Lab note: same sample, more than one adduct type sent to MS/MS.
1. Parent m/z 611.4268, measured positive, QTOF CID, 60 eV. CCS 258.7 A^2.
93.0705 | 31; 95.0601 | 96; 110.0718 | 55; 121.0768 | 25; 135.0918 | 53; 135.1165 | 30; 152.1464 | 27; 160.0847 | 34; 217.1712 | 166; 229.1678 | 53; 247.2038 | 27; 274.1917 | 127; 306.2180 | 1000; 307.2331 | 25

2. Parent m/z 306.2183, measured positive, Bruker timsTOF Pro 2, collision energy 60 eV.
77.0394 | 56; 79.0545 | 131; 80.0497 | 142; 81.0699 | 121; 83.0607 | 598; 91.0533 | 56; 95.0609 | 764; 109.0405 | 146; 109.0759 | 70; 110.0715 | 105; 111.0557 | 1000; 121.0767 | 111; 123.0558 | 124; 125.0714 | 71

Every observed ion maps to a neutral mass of 305.2098 from 611.4268 as [2M+H]+, 305.2110 from 306.2183 as [M+H]+.
FORMULA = C17H27N3O2
FRAGMENTS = from the [M+H]+ precursor, 111.0557 C5H7N2O+; 109.0405 C5H5N2O+; 95.0609 C5H7N2+; 83.0607 C4H7N2+; 80.0497 C5H6N+
SMILES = COC(C(=O)NCC1CC1C1CCCCC1)c1cnn(C)c1
